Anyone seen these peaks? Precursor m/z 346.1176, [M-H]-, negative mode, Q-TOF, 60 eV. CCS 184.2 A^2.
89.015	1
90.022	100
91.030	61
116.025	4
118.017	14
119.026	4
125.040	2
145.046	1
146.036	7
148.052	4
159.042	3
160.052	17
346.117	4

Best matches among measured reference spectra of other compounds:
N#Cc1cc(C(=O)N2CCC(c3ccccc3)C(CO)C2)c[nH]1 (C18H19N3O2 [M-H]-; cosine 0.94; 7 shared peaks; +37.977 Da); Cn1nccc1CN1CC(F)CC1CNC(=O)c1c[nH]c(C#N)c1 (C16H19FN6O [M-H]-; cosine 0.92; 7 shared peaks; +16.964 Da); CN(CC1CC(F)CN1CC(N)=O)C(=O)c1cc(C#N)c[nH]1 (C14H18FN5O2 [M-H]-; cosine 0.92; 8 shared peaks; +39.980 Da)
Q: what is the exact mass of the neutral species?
347.1245
Formula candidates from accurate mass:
C18H16F3N3O (+0.9 ppm), C13H14FN9O2 (-1.6 ppm), C15H26ClN3S2 (-2.3 ppm), C17H21ClF3NO (-4.3 ppm), C12H19ClFN7O2 (-6.9 ppm); 75 CHNOPSFCl formulas within 10 ppm
Molecular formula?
C18H16F3N3O
Elemental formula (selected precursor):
C18H15F3N3O-
Major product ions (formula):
160.052 C8H6N3O-, 91.030 C5H3N2-, 90.022 C5H2N2-
From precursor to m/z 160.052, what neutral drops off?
C10H9F3
Compound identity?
4-{3-[3-(trifluoromethyl)phenyl]piperidine-1-carbonyl}-1H-pyrrole-2-carbonitrile
SMILES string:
N#Cc1cc(C(=O)N2CCCC(c3cccc(C(F)(F)F)c3)C2)c[nH]1
